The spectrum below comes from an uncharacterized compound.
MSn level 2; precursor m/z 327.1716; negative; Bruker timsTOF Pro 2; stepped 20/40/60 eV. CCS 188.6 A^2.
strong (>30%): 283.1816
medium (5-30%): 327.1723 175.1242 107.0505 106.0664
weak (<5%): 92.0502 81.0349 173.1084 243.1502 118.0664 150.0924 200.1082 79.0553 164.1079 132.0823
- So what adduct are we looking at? [M-H]-
- Exact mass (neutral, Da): 328.1787
- m/z 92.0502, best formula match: C6H6N-
- Write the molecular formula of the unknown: C19H24N2O3
- Degrees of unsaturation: 9
- Moieties: carboxylic acid, tertiary amine, aniline nitrogen, benzene ring, piperazine, furan
- Best-matching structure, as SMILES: Cc1cc(C(C)N2CCN(c3ccccc3)C(C)C2)oc1C(=O)O
